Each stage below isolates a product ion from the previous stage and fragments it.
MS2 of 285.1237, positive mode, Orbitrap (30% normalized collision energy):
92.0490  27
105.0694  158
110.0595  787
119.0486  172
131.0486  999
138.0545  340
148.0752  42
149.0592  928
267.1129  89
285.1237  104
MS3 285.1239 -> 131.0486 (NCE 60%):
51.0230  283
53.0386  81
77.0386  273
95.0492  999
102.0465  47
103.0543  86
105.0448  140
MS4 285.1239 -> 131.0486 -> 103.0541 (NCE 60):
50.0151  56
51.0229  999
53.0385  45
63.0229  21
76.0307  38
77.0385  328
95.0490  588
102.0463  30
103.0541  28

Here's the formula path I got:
C16H17N2O3+ -(C7H10N2O2)-> C9H7O+ -(CO)-> C8H7+
- How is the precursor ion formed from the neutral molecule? [M+H]+
- Provide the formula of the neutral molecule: C16H16N2O3
- SMILES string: Cc1cccc(C(=O)NCCc2ccc(C(=O)O)cc2)n1
